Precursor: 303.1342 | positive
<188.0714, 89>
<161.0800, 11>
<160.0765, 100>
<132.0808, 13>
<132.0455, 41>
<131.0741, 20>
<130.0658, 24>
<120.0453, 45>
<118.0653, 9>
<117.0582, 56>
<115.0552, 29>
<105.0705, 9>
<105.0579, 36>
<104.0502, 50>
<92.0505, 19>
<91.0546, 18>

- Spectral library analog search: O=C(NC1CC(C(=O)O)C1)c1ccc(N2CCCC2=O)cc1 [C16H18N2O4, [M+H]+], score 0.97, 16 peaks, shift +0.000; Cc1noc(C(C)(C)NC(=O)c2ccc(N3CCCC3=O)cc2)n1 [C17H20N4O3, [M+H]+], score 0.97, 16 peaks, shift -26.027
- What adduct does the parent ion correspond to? [M+H]+
- Give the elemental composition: C16H18N2O4
- Peak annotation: 188.0714 C11H10NO2+; 160.0765 C10H10NO+; 132.0455 C8H6NO+; 120.0453 C7H6NO+; 117.0582 C8H7N+; 115.0552 C9H7+; 105.0579 C7H7N+; 104.0502 C7H6N+
- What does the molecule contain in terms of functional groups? carboxylic acid; amide; lactam; benzene ring; pyrrolidine
- Structural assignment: O=C(O)C1CCCN1C(=O)c1ccc(N2CCCC2=O)cc1
- Assigned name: (2R)-1-[4-(2-oxopyrrolidin-1-yl)benzoyl]pyrrolidine-2-carboxylic acid
- Instrument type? Bruker timsTOF Pro 2
- Collision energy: 60 eV
- CCS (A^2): 173.2
